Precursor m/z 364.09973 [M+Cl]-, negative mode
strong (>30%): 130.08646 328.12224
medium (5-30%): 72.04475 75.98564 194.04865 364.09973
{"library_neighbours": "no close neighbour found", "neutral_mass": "329.1297", "candidate_formulas": "C15H23NO5S (+1.9 ppm), C10H24ClN5O3S (+4.5 ppm), C16H16FN5O2 (+4.6 ppm); 20 CHNOPSFCl formulas within 5 ppm", "formula": "C15H23NO5S", "fragments": "328.12224 C15H22NO5S-, 194.04865 C6H12NO4S-, 72.04475 C3H6NO-", "smiles": "COc1ccc(CCS(=O)(=O)NCC2(O)CCOCC2)cc1", "instrument": "Orbitrap ID-X", "collision_energy": "NCE 15/20/60 merged"}
